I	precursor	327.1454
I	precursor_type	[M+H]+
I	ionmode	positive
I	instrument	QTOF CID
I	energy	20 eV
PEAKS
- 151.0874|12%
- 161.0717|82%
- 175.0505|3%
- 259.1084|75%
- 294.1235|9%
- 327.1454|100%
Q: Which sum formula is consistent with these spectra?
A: C17H18N4O3
Q: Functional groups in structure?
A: methoxy; benzene ring; imidazole
Q: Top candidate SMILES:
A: COc1ccccc1-c1noc(C2OCCC2Cn2ccnc2)n1
Q: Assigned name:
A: 5-[(2S,3S)-3-[(1H-imidazol-1-yl)methyl]oxolan-2-yl]-3-(2-methoxyphenyl)-1,2,4-oxadiazole
